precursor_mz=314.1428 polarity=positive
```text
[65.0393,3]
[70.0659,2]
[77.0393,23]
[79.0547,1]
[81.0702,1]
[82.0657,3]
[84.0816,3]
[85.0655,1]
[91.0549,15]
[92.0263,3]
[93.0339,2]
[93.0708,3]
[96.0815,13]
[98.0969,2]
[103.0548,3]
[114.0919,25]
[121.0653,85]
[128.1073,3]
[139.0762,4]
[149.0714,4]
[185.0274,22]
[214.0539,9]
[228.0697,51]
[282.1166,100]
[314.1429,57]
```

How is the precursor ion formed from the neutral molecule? [M+H]+
Which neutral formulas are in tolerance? C15H23NO4S (+2.4 ppm), C9H24N5O3PS (+5.7 ppm), C12H27NO4S2 (-8.4 ppm); 32 CHNOPSFCl formulas within 10 ppm
Molecular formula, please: C15H23NO4S
Formula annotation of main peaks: 282.1166 C14H20NO3S+; 228.0697 C10H14NO3S+; 121.0653 C8H9O+; 114.0919 C6H12NO+; 77.0393 C6H5+
Please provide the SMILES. CCOc1cccc(S(=O)(=O)N2CCCC(COC)C2)c1
Which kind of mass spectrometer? Bruker timsTOF Pro 2
Energy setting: 20/40/60 eV combined
CCS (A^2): 169.6
